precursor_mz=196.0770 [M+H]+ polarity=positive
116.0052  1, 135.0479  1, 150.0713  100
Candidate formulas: C10H10FNO2 (+0.9 ppm). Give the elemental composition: C10H10FNO2. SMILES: O=C(O)C1CCNc2cc(F)ccc21. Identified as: 7-fluoro-1,2,3,4-tetrahydroquinoline-4-carboxylic acid. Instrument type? Orbitrap ID-X. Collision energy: 30% (normalized).
